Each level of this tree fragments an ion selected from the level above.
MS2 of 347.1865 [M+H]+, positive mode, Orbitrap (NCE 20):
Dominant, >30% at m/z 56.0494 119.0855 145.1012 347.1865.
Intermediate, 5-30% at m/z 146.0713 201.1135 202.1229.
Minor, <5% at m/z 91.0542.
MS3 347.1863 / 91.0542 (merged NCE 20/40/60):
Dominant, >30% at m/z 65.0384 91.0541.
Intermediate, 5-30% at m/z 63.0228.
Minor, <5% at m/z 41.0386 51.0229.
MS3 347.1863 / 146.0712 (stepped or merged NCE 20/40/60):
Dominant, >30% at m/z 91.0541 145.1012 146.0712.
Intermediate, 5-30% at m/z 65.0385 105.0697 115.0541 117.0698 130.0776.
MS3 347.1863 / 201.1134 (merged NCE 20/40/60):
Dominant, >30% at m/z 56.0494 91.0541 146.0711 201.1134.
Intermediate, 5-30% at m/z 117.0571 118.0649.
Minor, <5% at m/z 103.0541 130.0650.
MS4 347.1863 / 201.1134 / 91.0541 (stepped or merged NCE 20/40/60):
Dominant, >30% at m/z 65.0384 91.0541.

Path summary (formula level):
C21H23N4O+, minus C14H16N4O gives C7H7+
C21H23N4O+, minus C13H15NO gives C8H8N3+
C21H23N4O+, minus C10H10O gives C11H13N4+, minus C4H6N4 gives C7H7+
Question: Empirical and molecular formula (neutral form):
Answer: C21H22N4O
Question: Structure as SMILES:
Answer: C1C(n2cc(-c3ccccc3)nn2)CN1C(=O)C(CC)c1ccccc1
